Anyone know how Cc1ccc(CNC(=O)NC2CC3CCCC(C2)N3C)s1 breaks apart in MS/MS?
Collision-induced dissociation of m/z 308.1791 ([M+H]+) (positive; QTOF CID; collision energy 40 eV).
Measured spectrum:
0-5%: 82.0660 [C5H8N+], 96.0820 [C6H10N+], 97.0892 [C6H11N+], 107.0864 [C8H11+], 124.1127 [C8H14N+], 308.1798 [C16H26N3OS+]. 5-30%: 70.0661 [C4H8N+], 79.0552 [C6H7+], 81.0707 [C6H9+], 112.1126 [C7H14N+], 138.1283 [C9H16N+]. 30-100%: 111.0270 [C6H7S+], 181.1342 [C10H17N2O+].
CCS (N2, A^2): 181.4
